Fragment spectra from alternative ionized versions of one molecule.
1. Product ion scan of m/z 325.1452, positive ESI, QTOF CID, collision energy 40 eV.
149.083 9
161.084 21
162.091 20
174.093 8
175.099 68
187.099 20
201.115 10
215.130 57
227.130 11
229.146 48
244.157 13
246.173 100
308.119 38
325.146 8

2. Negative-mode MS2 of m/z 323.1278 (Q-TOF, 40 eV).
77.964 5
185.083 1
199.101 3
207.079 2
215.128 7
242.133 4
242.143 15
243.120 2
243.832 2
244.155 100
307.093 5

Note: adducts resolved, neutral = 324.1379 from 325.1452 as [M+H]+, 324.1351 from 323.1278 as [M-H]-.
{"formula": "C13H20N6O2S", "fragments": "from the [M+H]+ precursor, 308.119 C13H18N5O2S+; 246.173 C13H20N5+; 229.146 C13H17N4+; 215.130 C12H15N4+; 175.099 C9H11N4+", "smiles": "Cc1nc(N2CCCC(CNS(N)(=O)=O)C2)c2cc[nH]c2n1"}
